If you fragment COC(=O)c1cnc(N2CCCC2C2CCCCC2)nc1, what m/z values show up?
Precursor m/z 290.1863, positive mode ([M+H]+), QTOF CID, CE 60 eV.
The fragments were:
{"peaks": {"67.0543": [34, "C5H7+"], "94.0401": [35, "C4H4N3+"], "95.0856": [31, "C7H11+"], "107.0242": [34, "C5H3N2O+"], "122.0353": [39, "C5H4N3O+"], "134.0354": [48, "C6H4N3O+"], "137.0348": [40, "C6H5N2O2+"], "166.0618": [100, "C7H8N3O2+"]}}
